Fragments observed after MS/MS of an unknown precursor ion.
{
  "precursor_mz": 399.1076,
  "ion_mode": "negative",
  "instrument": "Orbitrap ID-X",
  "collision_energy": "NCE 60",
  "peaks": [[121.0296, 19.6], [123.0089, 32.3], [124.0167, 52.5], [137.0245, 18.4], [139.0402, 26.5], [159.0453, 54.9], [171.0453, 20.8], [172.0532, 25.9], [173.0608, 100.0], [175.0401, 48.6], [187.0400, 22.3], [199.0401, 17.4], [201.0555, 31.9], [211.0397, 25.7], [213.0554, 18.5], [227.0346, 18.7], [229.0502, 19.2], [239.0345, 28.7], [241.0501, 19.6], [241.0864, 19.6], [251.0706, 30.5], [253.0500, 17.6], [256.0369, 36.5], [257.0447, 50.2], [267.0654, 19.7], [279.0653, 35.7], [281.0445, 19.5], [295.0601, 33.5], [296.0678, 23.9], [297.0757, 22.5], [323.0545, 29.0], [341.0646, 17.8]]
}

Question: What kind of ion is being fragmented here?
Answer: [M-H]-
Question: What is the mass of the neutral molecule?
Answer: 400.1158
Question: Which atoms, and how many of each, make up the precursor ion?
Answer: C21H19O8-
Question: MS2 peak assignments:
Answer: 173.0608 C11H9O2-; 159.0453 C10H7O2-; 124.0167 C6H4O3-
Question: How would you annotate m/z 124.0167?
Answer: C6H4O3-
Question: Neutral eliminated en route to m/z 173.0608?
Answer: C10H10O6
Question: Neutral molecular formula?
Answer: C21H20O8
Question: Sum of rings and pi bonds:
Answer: 12
Question: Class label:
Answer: Lignans, neolignans and related compounds / Lignan lactones
Question: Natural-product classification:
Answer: Shikimates and Phenylpropanoids / Lignans / Arylnaphthalene and aryltetralin lignans
Question: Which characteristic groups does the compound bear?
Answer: lactone, phenol, methoxy, benzene ring
Question: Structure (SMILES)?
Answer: COc1cc(C2c3cc4c(c(O)c3CC3COC(=O)C32)OCO4)cc(OC)c1O
Question: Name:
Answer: 4-hydroxy-9-(4-hydroxy-3,5-dimethoxy-phenyl)-5a,6,8a,9-tetrahydro-5H-isobenzofuro[6,5-f][1,3]benzodioxol-8-one
